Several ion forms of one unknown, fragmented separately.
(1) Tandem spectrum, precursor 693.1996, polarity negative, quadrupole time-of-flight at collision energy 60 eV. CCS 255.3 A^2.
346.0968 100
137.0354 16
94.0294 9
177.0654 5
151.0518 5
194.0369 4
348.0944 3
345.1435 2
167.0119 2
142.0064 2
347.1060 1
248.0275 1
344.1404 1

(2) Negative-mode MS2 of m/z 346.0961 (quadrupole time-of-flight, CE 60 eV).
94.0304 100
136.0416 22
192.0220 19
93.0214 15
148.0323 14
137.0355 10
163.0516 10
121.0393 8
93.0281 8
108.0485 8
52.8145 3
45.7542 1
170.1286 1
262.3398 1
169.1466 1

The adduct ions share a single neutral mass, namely 347.1034 from 693.1996 as [2M-H]-, 347.1034 from 346.0961 as [M-H]-.
Question: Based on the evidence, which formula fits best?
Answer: C17H18ClN3O3
Question: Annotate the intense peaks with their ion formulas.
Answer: from the [2M-H]- precursor, 346.0968 C17H17ClN3O3-; 194.0369 C10H9ClNO-; 151.0518 C7H7N2O2-; 137.0354 C6H5N2O2-; 94.0294 C5H4NO-
Question: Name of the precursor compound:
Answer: N-[1-(5-chloro-2-methoxyphenyl)pyrrolidin-3-yl]-2-oxo-1,2-dihydropyridine-4-carboxamide
Question: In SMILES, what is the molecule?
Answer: COc1ccc(Cl)cc1N1CCC(NC(=O)c2cc[nH]c(=O)c2)C1
